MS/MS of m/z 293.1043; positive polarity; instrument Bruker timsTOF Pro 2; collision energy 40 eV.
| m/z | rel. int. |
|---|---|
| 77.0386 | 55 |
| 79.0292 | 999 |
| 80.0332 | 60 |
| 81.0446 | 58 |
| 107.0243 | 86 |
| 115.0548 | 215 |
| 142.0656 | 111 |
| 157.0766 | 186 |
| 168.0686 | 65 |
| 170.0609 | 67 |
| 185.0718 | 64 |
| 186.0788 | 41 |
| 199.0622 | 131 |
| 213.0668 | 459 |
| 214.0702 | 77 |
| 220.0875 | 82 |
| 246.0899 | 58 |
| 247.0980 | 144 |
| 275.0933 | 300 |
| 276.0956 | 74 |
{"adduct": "[M+H]+", "formula": "C16H12N4O2", "name": "N-(2-phenoxypyridin-3-yl)pyrazine-2-carboxamide", "smiles": "n1ccnc(C(=O)Nc2cccnc2Oc2ccccc2)c1"}
